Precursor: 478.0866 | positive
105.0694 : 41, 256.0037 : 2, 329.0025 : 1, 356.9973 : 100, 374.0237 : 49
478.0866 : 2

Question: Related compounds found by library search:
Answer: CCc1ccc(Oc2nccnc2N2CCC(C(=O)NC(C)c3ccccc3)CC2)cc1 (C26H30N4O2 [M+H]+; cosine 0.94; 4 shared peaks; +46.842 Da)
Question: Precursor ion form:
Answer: [M+H]+
Question: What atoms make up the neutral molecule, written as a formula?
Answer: C21H21Cl2N5O2S
Question: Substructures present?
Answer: amide; thioether; benzene ring; aryl chloride
Question: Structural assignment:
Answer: CC(NC(=O)CSc1nnc(CC(=O)Nc2ccc(Cl)c(Cl)c2)n1C)c1ccccc1
Question: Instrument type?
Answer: Orbitrap ID-X
Question: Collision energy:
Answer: NCE 30
